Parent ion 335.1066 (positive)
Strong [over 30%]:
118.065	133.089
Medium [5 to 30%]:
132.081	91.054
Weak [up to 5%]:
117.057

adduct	[M+H]+
formula	C16H18N2O4S
smiles	COC(=O)c1cc(S(=O)(=O)N2c3ccccc3CC2C)cn1C
instrument	Bruker timsTOF Pro 2
collision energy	stepped 20/40/60 eV
ccs	170.8
